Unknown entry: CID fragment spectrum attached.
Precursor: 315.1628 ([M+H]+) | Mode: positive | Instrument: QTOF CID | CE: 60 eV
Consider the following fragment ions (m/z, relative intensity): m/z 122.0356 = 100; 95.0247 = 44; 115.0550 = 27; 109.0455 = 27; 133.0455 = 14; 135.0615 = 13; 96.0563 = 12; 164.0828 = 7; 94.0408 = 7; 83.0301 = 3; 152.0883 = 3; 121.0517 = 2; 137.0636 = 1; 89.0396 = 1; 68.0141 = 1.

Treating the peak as [M+H]+ leaves a neutral of 315.1628 - 1.0073 = 314.1555 Da.
formula_candidates=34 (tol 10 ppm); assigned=C17H19FN4O; error=+3.9 ppm; rdbe=10
MS2 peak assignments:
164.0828 C8H10N3O+, loss of C9H10FN
135.0615 C9H8F+, loss of C8H12N4O
133.0455 C9H6F+, loss of C8H14N4O
122.0356 C5H4N3O+, loss of C12H16FN
109.0455 C7H6F+, loss of C10H14N4O; fluorobenzyl
95.0247 C4H3N2O+, loss of C13H17FN2
So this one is N-[(1R,2S)-2-(4-fluorophenyl)cyclopropyl]-6-methyl-4H,5H,6H,7H-pyrazolo[1,5-a]pyrimidine-3-carboxamide, C17H19FN4O, with SMILES c1cc(C2CC2NC(=O)c2cnn3c2NCC(C)C3)ccc1F.
